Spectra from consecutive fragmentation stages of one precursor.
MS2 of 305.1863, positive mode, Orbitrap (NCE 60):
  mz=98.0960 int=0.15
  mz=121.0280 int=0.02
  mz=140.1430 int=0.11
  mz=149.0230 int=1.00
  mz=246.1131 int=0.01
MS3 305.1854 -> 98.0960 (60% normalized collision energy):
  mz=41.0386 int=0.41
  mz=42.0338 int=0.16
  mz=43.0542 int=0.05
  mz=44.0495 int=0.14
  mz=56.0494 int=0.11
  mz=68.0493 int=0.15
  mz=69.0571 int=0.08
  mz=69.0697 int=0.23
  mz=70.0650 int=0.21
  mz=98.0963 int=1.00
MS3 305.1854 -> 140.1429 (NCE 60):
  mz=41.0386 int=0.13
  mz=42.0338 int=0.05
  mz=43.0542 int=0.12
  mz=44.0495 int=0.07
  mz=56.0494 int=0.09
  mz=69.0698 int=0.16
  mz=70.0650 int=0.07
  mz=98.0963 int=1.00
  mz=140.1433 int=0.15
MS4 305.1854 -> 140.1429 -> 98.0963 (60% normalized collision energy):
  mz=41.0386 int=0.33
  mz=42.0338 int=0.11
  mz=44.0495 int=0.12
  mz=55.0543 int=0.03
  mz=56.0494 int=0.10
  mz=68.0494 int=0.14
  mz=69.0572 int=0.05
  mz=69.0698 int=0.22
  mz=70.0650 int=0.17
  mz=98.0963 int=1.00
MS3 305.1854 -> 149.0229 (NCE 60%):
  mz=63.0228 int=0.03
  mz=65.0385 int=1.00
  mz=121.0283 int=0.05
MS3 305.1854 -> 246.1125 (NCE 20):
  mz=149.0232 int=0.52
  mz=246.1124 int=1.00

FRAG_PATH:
C17H25N2O3+ -(C11H13NO3)-> C6H12N+
C17H25N2O3+ -(C8H7NO3)-> C9H18N+ -(C3H6)-> C6H12N+
C17H25N2O3+ -(C9H20N2)-> C8H5O3+
C17H25N2O3+ -(C3H9N)-> C14H16NO3+
ADDUCT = [M+H]+
FORMULA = C17H24N2O3
SMILES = CC(C)N1CCC(CNC(=O)c2ccc3c(c2)OCO3)CC1
